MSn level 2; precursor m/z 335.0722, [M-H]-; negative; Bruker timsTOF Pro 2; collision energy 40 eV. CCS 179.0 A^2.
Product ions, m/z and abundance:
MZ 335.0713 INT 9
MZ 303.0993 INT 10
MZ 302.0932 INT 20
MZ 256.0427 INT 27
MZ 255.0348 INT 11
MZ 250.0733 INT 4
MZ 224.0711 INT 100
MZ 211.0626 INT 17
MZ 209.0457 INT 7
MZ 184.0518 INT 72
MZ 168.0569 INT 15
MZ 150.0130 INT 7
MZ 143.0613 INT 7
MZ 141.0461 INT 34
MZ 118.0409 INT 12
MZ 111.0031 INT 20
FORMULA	C16H12N6OS
SMILES	O=c1[nH]c(CSc2ncccn2)nc2c1cnn2-c1ccccc1
